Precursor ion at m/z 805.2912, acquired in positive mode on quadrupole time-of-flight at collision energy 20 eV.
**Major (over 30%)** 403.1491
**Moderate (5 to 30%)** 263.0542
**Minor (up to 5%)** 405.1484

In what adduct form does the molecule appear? [2M+H]+. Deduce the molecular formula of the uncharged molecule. C21H23FN2O3S. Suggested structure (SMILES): C(NCc1c(C)noc1CC)(c1ccc(F)cc1)c1cccc(S(C)(=O)=O)c1.
